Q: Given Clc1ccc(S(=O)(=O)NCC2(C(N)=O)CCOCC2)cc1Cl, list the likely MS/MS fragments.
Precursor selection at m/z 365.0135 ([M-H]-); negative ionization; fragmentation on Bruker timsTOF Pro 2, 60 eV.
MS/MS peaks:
S over 30%: 223.934 [C6H4Cl2NO2S-] 159.973 144.962 [C6H3Cl2-] 126.056 [C6H8NO2-] 110.061 [C6H8NO-] 98.061 [C5H8NO-] 128.072 [C6H10NO2-] 108.046 [C6H6NO-]. M 5 to 30%: 123.997 208.923 [C6H3Cl2O2S-] 77.966 [NO2S-] 79.982 [H2NO2S-] 160.957 78.974 [HNO2S-] 97.017. W up to 5%: 124.981 [C4HN2OS-].
Collision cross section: 178.8
